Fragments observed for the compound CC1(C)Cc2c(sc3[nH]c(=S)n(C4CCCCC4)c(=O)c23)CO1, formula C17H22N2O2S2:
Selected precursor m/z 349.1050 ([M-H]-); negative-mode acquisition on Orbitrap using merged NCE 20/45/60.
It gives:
Dominant: [349.102, 291.061, 57.975, 208.983]
Intermediate: [165.978, 231.094, 41.998, 148.009]
Minor: [276.038, 149.017]
